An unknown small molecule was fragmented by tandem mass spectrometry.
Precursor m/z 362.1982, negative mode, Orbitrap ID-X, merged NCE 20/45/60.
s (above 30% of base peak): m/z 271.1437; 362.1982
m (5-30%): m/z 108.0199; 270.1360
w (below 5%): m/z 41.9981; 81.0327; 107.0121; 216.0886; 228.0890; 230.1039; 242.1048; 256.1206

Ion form [M-H]-; neutral M computed as 362.1982 + 1.0073 = 363.2055.
15 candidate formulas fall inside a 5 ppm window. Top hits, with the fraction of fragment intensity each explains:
C13H29N7O3S +0.6 ppm, 93%
C17H30FNO6 -0.7 ppm, 79%
C21H25N5O -1.2 ppm, 100%
C18H26FN5O2 -4.3 ppm, 100%
Coverage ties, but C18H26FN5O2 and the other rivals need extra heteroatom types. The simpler C21H25N5O is right (-1.2 ppm; RDBE 12).
With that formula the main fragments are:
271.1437 C14H17N5O-, loss of C7H7
270.1360 C14H16N5O-, loss of toluene (C7H8)
216.0886 C10H10N5O-, loss of C11H14
108.0199 C4H2N3O-, loss of C17H22N2
Fragment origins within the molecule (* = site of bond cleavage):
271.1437 *n1cc(NC(=O)c2cn(C)nc2C2CCCCC2)cn1
270.1360 *n1cc(NC(=O)c2cn(C)nc2C2CCCCC2)cn1
108.0199 *C(=O)Nc1cnn(*)c1
So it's Cn1cc(C(=O)Nc2cnn(Cc3ccccc3)c2)c(C2CCCCC2)n1, which fits C21H25N5O.
